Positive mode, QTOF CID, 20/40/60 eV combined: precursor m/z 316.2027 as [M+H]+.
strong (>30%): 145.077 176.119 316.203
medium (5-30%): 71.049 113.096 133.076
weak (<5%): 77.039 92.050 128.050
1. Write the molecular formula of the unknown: C18H25N3O2
2. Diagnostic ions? 77.039 = phenyl
3. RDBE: 8
4. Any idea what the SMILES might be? CCC1OCCCC1C(=O)N(C)Cc1nc2ccccc2n1C
